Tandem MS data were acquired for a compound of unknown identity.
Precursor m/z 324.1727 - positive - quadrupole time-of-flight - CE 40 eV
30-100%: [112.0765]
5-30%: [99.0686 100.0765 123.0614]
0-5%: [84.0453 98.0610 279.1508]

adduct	[M+H]+
formula	C16H22FN3O3
smiles	Cc1ccc(CNC(=O)CN2CCOC(C)C2C(N)=O)cc1F
name	(2R,3S)-4-({[(3-fluoro-4-methylphenyl)methyl]carbamoyl}methyl)-2-methylmorpholine-3-carboxamide
